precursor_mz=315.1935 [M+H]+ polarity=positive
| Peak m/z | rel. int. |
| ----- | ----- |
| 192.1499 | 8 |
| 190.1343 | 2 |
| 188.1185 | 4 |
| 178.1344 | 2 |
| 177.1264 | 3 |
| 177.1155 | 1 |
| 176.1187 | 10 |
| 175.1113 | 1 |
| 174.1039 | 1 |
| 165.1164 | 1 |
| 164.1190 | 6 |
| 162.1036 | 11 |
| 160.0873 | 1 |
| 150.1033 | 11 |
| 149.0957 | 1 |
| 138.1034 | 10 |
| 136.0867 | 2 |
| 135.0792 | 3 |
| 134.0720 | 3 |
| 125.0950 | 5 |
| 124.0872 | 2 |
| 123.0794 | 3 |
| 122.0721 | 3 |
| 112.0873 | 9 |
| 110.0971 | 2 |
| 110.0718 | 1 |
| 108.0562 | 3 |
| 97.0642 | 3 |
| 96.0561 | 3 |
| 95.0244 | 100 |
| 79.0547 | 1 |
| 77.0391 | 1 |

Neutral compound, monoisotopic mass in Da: 314.1855. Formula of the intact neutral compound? C16H22N6O. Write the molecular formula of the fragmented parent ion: C16H23N6O+. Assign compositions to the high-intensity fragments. 192.1499 C11H18N3+, 176.1187 C10H14N3+, 164.1190 C9H14N3+, 162.1036 C9H12N3+, 150.1033 C8H12N3+, 138.1034 C7H12N3+, 112.0873 C5H10N3+, 95.0244 C4H3N2O+. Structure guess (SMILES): C1C(c2nc(C(C)C)n[nH]2)C(C2CC2)CN1C(=O)c1cc[nH]n1. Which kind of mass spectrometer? Bruker timsTOF Pro 2. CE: 60 eV. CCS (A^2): 175.4.
